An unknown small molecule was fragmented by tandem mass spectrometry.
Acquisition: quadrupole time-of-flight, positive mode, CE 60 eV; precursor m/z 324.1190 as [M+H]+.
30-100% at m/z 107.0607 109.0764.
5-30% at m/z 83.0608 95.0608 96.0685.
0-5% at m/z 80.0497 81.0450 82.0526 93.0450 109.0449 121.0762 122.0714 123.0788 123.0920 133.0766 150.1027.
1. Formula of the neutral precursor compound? C15H18FN3O2S
2. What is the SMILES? Cc1c(F)cccc1S(=O)(=O)N1CCC(c2nccn2C)C1
